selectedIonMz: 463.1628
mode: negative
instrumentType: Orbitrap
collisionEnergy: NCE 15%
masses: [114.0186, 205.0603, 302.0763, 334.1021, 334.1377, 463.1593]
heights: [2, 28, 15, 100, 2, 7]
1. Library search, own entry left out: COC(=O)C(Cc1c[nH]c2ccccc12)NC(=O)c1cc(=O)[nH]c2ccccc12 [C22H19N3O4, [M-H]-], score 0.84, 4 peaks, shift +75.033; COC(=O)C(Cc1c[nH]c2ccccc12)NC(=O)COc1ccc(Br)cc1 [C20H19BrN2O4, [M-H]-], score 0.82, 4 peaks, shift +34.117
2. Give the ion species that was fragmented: [M-H]-
3. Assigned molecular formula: C24H24N4O6
4. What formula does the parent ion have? C24H23N4O6-
5. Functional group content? ester; amide; methoxy; benzene ring; indole; pyrimidine
6. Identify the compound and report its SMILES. COC(=O)C(Cc1c[nH]c2ccccc12)NC(=O)Cn1cnc2cc(OC)c(OC)cc2c1=O
